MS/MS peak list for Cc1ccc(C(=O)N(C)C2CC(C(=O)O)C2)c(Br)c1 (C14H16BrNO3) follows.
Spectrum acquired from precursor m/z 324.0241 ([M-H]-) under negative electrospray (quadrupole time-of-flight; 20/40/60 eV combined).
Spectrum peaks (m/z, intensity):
strong (>30%): 324.024 78.920 225.987
medium (5-30%): 97.030
Ion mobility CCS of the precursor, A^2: 177.2
